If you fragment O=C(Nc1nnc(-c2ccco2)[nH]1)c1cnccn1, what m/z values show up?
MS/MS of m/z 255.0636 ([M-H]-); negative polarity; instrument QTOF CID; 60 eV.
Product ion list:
strong (>30%): 147.031 [C6H3N4O-]
medium (5-30%): 105.035 146.022 175.026 [C7H3N4O2-]
weak (<5%): 66.009 [C2N3-] 109.016 [C3HN4O-] 133.015 133.030
Collision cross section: 156.5
